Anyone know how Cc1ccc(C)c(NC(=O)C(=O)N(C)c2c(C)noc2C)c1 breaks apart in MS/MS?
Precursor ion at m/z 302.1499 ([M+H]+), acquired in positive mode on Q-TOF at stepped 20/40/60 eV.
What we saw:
mz = [155.083,148.076,120.081,113.071,105.070,86.061,79.055,77.039];
intensity = [100,12,7,19,18,11,5,6];
